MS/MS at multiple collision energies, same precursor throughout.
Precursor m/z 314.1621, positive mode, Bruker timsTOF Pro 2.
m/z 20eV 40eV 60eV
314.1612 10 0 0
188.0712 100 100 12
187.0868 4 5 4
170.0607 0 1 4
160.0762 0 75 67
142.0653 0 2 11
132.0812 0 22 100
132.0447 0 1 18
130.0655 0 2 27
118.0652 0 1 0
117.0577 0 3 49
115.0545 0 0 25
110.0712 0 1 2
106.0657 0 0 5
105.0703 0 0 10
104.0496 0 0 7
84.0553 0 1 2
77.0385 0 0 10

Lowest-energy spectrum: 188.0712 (C11H10NO2+) on top. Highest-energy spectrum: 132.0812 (C9H10N+) on top.
Q: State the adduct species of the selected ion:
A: [M+H-H2O]+
Q: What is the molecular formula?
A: C16H21N5O3
Q: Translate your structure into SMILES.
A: CC(=O)NCc1cc(OC2CCN(Cc3noc(C)n3)C2)ccn1
Q: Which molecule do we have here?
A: N-{[4-({1-[(5-methyl-1,2,4-oxadiazol-3-yl)methyl]pyrrolidin-3-yl}oxy)pyridin-2-yl]methyl}acetamide
